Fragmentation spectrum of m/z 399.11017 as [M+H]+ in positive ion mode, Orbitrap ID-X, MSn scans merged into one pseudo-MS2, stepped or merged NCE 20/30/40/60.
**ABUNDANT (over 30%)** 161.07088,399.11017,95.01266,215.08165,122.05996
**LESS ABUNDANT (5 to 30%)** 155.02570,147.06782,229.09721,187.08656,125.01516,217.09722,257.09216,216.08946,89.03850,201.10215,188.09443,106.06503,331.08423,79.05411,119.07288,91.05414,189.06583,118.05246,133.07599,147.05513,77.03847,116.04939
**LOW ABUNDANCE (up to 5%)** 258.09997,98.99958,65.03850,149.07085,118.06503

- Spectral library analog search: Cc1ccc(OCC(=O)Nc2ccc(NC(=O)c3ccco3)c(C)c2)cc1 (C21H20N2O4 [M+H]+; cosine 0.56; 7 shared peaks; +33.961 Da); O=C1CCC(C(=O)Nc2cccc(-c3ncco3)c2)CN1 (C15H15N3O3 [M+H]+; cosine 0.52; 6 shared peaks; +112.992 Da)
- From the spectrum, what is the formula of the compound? C21H19ClN2O4
- Anyone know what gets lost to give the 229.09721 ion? C8H7ClO2
- Elucidated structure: Cc1ccc(NC(=O)c2ccco2)cc1NC(=O)COc1ccc(Cl)cc1C
